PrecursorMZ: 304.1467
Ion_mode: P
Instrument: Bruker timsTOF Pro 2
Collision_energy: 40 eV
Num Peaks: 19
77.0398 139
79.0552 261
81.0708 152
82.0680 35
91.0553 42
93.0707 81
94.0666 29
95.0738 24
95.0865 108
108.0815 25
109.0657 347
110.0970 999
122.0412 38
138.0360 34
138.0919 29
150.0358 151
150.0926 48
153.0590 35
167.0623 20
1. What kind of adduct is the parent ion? [M+H]+
2. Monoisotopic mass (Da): 303.1383
3. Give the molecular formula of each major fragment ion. 150.0358 C8H5FNO+, 110.0970 C7H12N+, 81.0708 C6H9+
4. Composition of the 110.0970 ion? C7H12N+
5. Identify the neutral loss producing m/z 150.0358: C8H14N2O
6. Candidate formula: C16H18FN3O2
7. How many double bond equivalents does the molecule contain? 9
8. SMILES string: O=C(NCc1noc2ccc(F)cc12)C1NCC12CCCC2
